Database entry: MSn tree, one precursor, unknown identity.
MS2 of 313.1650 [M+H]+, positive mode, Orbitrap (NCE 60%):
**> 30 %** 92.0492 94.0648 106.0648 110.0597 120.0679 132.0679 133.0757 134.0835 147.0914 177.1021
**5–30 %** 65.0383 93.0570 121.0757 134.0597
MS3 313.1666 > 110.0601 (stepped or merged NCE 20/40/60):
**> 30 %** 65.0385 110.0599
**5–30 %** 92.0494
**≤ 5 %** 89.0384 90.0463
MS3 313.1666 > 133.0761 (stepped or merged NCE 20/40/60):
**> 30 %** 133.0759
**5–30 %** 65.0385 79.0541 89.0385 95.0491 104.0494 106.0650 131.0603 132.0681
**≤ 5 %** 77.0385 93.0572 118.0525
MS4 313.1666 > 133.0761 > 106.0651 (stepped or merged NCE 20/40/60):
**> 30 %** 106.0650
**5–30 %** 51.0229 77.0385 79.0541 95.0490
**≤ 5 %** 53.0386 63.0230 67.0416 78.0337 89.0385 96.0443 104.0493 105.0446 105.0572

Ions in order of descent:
C17H21N4O2+ -(C9H12N2O2)-> C8H9N2+ -(CHN)-> C7H8N+
Molecular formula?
C17H20N4O2
Which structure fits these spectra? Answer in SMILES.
Cc1cccc(C(=O)NCc2cccc(N3CCOCC3)n2)n1
